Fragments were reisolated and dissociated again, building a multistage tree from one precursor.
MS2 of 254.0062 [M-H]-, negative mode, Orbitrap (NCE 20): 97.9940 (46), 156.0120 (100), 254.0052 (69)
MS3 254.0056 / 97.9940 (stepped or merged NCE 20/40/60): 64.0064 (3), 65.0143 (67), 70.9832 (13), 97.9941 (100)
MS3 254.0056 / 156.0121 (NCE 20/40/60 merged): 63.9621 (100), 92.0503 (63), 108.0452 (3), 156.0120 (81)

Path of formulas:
C9H8N3O2S2-, minus C6H6NO2S gives C3H2N2S-
C9H8N3O2S2-, minus C3H2N2S gives C6H6NO2S-
Formula	C9H9N3O2S2
Class	Benzenesulfonamides
Smiles	Nc1ccc(S(=O)(=O)Nc2nccs2)cc1
Name	sulfathiazole
